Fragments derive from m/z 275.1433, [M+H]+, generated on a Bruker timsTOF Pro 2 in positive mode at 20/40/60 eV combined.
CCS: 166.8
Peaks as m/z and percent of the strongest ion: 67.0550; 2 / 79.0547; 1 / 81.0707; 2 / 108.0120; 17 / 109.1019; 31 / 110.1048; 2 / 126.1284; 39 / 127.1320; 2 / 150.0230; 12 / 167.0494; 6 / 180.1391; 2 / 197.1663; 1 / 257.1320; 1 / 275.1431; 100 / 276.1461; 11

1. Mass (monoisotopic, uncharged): 274.1351
2. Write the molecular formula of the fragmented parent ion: C12H23N2O3S+
3. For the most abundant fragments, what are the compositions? 150.0230 C4H8NO3S+, 126.1284 C8H16N+, 109.1019 C8H13+, 108.0120 C2H6NO2S+
4. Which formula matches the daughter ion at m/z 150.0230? C4H8NO3S+
5. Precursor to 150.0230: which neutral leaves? C8H15N
6. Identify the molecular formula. C12H22N2O3S
7. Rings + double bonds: 3
8. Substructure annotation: amide; sulfonamide
9. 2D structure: C1CC2CC1CC2CNC(=O)CCNS(C)(=O)=O
